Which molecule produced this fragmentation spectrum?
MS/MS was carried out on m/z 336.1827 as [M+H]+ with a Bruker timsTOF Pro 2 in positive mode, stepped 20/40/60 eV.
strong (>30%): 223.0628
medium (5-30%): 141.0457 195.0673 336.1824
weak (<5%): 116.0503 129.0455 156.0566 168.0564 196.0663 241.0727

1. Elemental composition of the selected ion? C19H22N5O+
2. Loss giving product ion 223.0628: C7H15N
3. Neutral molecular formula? C19H21N5O
4. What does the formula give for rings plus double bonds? 12
5. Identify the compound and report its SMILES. CC1CCCN(C(=O)c2cnn3c(-c4cccnc4)ccnc23)CC1
6. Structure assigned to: 4-methyl-1-[7-(pyridin-3-yl)pyrazolo[1,5-a]pyrimidine-3-carbonyl]azepane
